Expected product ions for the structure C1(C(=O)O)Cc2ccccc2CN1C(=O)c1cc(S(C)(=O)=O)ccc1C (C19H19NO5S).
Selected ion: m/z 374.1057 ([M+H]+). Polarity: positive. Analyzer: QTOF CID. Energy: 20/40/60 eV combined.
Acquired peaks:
over 30%: m/z 197.028 [C9H9O3S+]
5 to 30%: m/z 107.050, 132.082 [C9H10N+], 169.032 [C8H9O2S+], 328.101 [C18H18NO3S+]
up to 5%: m/z 77.040 [C6H5+], 90.047 [C7H6+], 374.106 [C19H20NO5S+]
